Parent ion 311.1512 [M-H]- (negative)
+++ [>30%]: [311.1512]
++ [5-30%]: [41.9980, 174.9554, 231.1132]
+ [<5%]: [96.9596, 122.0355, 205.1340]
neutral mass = 312.1586
formula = C17H20N4O2
fragments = 231.1132 C13H15N2O2-, 41.9980 CNO-
smiles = Cc1ccc(C(=O)NCCCNC(=O)c2cnccn2)cc1C
name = N-{3-[(3,4-dimethylbenzoyl)amino]propyl}-2-pyrazinecarboxamide
instrument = Orbitrap ID-X
collision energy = 20% (normalized)
